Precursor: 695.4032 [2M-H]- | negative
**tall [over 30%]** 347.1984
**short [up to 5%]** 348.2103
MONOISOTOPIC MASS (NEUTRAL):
348.2049
Proposed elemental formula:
C19H28N2O4
Which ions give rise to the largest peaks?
347.1984 C19H27N2O4-
Instrument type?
Bruker timsTOF Pro 2
CE:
20 eV
Collision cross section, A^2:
262.3
